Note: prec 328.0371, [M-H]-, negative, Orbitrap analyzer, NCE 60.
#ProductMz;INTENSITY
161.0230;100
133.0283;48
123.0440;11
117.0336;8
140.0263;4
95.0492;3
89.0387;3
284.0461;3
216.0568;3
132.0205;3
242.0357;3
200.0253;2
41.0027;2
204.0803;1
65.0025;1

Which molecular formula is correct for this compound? C17H12ClNO4. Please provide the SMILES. c1cc(O)cc2oc(=O)c(C(=O)Nc3cc(Cl)ccc3C)cc12.
